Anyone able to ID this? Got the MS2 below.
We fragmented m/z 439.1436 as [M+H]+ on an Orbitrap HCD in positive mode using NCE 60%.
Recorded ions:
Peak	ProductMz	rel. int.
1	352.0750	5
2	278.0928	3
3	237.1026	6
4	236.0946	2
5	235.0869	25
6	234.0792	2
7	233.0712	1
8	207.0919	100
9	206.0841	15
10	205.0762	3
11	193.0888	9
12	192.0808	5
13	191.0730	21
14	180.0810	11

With [M+H]+ as the ion type, we get M = 439.1436 - 1.0073 = 438.1363.
Mass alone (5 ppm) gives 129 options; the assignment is C22H22N4O4S, error +0.3 ppm, RDBE 14.
My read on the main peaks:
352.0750 C18H14N3O3S+, loss of morpholine (C4H9NO)
237.1026 C15H13N2O+, loss of C7H10N2O3S
235.0869 C15H11N2O+, loss of C7H12N2O3S
207.0919 C14H11N2+, loss of C8H12N2O4S
205.0762 C14H9N2+, loss of C8H14N2O4S
Bond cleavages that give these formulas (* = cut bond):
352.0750 *Cc1c[nH]c(C=C2C(=O)Nc3ccc(CN4C(=O)CSC4=O)cc32)c1
237.1026 *Cc1c[nH]c(C=C2C(=O)Nc3ccc(C*)cc32)c1
235.0869 *Cc1c[nH]c(C=C2C(=O)Nc3ccc(C*)cc32)c1
Best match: O=C1Nc2ccc(CN3C(=O)CSC3=O)cc2C1=Cc1cc(CN2CCOCC2)c[nH]1 [C22H22N4O4S]
